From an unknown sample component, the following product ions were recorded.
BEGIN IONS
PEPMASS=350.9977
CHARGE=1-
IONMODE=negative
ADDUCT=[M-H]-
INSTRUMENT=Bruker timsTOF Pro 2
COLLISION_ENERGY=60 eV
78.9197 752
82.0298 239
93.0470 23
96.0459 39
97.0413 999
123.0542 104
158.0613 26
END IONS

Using [M-H]-, the arithmetic 350.9977 + 1.0073 gives 352.0050 Da for M.
The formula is C14H13BrN2O4 (-2.5 ppm, RDBE 9).
Interpretation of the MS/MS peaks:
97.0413 C4H5N2O-, loss of C10H7BrO3
82.0298 C4H4NO-, loss of C10H8BrNO3
78.9197 Br-, loss of C14H12N2O4; bromide
Substructure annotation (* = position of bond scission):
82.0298 *Cc1nc(*)co1
Everything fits 2-[(8-bromo-2,3,4,5-tetrahydro-1,4-benzoxazepin-4-yl)methyl]-1,3-oxazole-4-carboxylic acid, C14H13BrN2O4, SMILES O=C(O)c1coc(CN2CCOc3cc(Br)ccc3C2)n1.
